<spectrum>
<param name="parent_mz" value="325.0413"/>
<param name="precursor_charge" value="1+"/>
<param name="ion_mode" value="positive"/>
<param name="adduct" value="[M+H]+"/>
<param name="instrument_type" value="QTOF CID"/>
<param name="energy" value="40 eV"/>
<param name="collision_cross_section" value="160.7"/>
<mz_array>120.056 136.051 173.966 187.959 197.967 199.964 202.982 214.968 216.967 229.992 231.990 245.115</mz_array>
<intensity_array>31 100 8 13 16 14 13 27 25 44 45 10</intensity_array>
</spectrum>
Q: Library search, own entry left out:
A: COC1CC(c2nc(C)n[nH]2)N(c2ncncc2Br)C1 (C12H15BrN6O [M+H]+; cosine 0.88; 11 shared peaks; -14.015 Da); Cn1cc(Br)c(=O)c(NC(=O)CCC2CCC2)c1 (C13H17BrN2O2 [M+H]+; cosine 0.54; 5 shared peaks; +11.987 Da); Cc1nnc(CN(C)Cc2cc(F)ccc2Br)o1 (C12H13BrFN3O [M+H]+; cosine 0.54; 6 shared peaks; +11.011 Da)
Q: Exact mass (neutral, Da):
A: 324.0334
Q: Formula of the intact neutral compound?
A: C11H13BrN6O
Q: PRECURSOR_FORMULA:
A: C11H14BrN6O+
Q: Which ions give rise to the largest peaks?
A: 245.115 C11H13N6O+, 229.992 C7H9BrN3O+, 197.967 C6H5BrN3+, 173.966 C4H5BrN3+, 136.051 C6H6N3O+, 120.056 C6H6N3+
Q: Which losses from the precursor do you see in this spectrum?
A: BrH (hydrogen bromide) to 245.115
Q: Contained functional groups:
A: methoxy, pyrrolidine, pyrimidine, aryl bromide
Q: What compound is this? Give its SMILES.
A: COC1CC(c2ncn[nH]2)N(c2ncncc2Br)C1
Q: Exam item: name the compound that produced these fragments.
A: 5-bromo-4-[(2S,4R)-4-methoxy-2-(1H-1,2,4-triazol-5-yl)pyrrolidin-1-yl]pyrimidine
